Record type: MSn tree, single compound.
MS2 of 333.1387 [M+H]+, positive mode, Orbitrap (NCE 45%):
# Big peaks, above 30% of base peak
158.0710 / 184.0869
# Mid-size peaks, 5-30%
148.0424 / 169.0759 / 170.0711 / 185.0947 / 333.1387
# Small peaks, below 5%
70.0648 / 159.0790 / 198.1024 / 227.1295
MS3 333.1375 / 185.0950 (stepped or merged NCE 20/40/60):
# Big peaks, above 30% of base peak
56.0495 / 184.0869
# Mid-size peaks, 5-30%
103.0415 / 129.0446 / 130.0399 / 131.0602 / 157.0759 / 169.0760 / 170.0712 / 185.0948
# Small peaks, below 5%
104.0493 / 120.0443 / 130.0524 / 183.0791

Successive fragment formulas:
C16H21N4O2S+, minus C5H10NO2S gives C11H11N3+
1. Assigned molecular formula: C16H20N4O2S
2. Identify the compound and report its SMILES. CN(CC1CN(c2ncnc3ccccc23)C1)S(=O)(=O)C1CC1
